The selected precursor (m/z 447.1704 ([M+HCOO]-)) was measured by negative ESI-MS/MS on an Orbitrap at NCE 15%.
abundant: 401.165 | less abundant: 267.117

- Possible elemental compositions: C20H26N4O3S (-0.9 ppm), C17H32F2O4S2 (+3.0 ppm), C11H25F2N8O4P (+4.4 ppm); 58 CHNOPSFCl formulas within 5 ppm
- Deduce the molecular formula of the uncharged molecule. C20H26N4O3S
- For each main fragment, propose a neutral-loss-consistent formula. 401.165 C20H25N4O3S-; 267.117 C13H19N2O2S-
- Characteristic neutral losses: CH2O2 (formic acid from the adduct) to 401.165
- Notes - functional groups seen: sulfonamide; urea; benzene ring; pyridine; piperidine
- Best-matching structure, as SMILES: CC1CC(C)CN(S(=O)(=O)c2ccc(NC(=O)NCc3cccnc3)cc2)C1
